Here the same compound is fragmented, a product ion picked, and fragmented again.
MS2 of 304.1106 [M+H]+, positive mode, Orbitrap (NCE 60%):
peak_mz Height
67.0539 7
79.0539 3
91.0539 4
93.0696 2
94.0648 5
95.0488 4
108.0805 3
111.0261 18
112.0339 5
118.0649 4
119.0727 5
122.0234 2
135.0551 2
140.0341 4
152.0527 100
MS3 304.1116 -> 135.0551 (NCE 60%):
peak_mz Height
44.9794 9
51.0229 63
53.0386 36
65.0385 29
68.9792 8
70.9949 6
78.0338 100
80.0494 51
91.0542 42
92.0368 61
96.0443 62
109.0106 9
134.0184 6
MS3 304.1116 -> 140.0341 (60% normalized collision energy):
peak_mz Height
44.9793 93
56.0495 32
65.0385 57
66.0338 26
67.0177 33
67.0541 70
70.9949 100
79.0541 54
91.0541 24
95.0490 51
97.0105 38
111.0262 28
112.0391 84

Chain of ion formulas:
C15H18N3O2S+ -(C8H11NOS)-> C7H7N2O+
- Molecular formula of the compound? C15H17N3O2S
- Predicted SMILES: CN(Cc1nc2c(s1)CCCC2)C(=O)c1ccc[nH]c1=O
